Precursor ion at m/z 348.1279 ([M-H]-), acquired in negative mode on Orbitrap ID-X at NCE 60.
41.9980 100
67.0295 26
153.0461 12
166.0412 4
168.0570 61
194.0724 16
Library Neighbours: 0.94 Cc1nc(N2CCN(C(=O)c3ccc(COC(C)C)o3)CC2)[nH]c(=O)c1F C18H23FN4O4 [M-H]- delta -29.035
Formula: C16H17F2N5O2
Fragments: 41.9980 CNO-
Rdbe: 10
Smiles: Cc1cc(C(=O)N2CCN(c3nc(C)c(F)c(=O)[nH]3)CC2)ncc1F
Name: 5-fluoro-2-[4-(5-fluoro-4-methylpyridine-2-carbonyl)piperazin-1-yl]-6-methyl-3,4-dihydropyrimidin-4-one
